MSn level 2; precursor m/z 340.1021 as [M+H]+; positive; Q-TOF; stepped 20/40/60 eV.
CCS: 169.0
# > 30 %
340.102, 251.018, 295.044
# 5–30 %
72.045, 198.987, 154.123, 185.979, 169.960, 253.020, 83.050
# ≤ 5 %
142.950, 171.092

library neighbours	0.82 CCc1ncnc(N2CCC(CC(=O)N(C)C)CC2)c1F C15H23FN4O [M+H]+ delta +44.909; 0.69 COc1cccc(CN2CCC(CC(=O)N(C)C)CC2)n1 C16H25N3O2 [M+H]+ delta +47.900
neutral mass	339.0946
formula	C15H22BrN3O
precursor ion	C15H23BrN3O+
neutral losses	C2H7N (dimethylamine or ethylamine) to 295.044
groups	amide; pyridine; piperidine; aryl bromide
name	2-[1-(5-bromo-6-methylpyridin-2-yl)piperidin-4-yl]-N,N-dimethylacetamide
smiles	C1(CC(=O)N(C)C)CCN(c2ccc(Br)c(C)n2)CC1
